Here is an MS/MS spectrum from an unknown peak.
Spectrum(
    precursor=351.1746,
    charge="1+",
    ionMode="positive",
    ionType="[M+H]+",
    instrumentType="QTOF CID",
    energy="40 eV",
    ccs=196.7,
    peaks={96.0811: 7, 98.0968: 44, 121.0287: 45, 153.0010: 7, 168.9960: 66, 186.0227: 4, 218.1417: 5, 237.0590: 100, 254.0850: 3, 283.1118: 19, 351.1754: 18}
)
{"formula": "C18H26N2O3S", "smiles": "O=C(NCCC1CCNC1)c1ccc(S(=O)(=O)C2CCCC2)cc1"}
